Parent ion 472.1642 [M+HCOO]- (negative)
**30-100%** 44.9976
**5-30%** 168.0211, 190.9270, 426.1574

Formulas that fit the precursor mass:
C23H26ClN3O3 (-0.6 ppm), C18H23F2N5O5 (-1.7 ppm), C15H29F4NO6S (+1.9 ppm), C15H31FN5O2PS2 (+4.5 ppm); 75 CHNOPSFCl formulas within 5 ppm
Q: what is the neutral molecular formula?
C23H26ClN3O3
Fragmentation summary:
426.1574 C23H25ClN3O3-
Neutral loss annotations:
CH2O2 (formic acid from the adduct) to 426.1574
Assigned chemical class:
Organoheterocyclic compounds > Benzoxazines
Structure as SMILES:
CC(NC(=O)C1CCN(C(=O)N2CCOc3ccc(Cl)cc32)CC1)c1ccccc1
Name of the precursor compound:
1-(6-CHLORO-3,4-DIHYDRO-2H-1,4-BENZOXAZINE-4-CARBONYL)-N-(1-PHENYLETHYL)PIPERIDINE-4-CARBOXAMIDE
Instrument:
Orbitrap ID-X
Collision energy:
15% (normalized)
